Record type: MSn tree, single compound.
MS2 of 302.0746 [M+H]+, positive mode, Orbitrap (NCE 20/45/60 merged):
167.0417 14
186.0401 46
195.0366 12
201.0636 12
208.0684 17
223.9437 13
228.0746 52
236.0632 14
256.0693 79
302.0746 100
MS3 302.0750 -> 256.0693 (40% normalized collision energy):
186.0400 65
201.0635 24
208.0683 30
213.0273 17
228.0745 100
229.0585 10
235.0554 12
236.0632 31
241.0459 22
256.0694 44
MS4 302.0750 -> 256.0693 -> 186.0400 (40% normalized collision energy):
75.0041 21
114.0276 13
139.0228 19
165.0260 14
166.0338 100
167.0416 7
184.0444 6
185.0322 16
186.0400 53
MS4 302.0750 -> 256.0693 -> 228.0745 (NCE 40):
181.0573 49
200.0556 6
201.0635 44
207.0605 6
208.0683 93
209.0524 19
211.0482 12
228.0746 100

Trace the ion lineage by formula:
C12H11F3N3O3+ -(CH2O2)-> C11H9F3N3O+ -(C3H4NO)-> C8H5F3N2+
C12H11F3N3O3+ -(CH2O2)-> C11H9F3N3O+ -(CO)-> C10H9F3N3+
Formula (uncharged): C12H10F3N3O3
Structure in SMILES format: CC(NC(=O)c1ccn2cc(C(F)(F)F)nc2c1)C(=O)O
